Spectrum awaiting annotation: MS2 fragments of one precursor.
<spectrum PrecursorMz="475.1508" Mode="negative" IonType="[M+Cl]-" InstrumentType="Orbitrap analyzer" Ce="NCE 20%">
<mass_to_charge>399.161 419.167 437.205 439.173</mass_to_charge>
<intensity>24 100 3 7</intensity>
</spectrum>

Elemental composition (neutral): C24H23F3N4O
Name: Nav1.1 activator 1
2D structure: CC(C)c1ccc(NC(=O)c2c(-c3cc(F)ccc3F)ccnc2N2CCC(F)C2)cn1
